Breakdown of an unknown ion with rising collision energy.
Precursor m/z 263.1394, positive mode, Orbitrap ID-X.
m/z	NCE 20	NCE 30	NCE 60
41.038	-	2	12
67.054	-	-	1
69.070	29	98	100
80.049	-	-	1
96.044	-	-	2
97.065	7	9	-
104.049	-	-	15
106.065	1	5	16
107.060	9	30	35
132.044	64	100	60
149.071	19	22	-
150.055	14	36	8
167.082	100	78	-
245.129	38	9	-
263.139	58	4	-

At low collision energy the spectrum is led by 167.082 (C8H11N2O2+); at high energy, 69.070 (C5H9+) takes over.
How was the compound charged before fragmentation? [M+H]+. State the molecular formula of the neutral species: C14H18N2O3. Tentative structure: O=C(O)CC(NC(=O)C1CCCC1)c1ccccn1.
